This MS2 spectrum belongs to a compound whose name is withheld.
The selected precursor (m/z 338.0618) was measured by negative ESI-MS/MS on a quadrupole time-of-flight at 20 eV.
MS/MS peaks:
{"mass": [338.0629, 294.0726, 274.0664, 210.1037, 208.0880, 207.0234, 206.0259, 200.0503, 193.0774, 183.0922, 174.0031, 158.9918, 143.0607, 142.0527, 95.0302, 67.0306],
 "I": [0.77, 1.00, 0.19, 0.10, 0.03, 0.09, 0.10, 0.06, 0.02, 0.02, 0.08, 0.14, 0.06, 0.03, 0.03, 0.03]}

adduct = [M-H]-
neutral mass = 339.0689
precursor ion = C14H13FN3O4S-
neutral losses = CO2 (carbon dioxide) to 294.0726
formula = C14H14FN3O4S
smiles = O=C(O)c1ccc(F)c(S(=O)(=O)N2CCC(n3cccn3)C2)c1
name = 4-fluoro-3-{[3-(1H-pyrazol-1-yl)pyrrolidin-1-yl]sulfonyl}benzoic acid
